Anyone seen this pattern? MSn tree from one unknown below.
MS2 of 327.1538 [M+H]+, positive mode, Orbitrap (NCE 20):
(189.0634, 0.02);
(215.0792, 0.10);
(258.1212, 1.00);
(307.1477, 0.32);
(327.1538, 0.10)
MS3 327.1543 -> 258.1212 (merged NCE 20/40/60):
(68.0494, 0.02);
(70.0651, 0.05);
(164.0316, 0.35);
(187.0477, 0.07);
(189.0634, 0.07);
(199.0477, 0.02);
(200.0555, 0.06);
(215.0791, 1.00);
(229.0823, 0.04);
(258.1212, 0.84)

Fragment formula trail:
C14H18F3N6+ -(C2H3N3)-> C12H15F3N3+
Formula	C14H17F3N6
Smiles	FC(F)(F)c1ccc(N2CCN(CCn3ccnn3)CC2)nc1
